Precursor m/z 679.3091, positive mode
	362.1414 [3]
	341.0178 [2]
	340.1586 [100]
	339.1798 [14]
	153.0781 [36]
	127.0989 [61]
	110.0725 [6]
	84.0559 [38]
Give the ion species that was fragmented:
[2M+H]+
Q: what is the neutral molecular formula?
C15H19F2N5O2
Please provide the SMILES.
CC(NC(=O)NCc1cccc(OCC(F)F)c1)c1nncn1C
Instrument:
Bruker timsTOF Pro 2
Which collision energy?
stepped 20/40/60 eV
CCS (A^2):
239.7
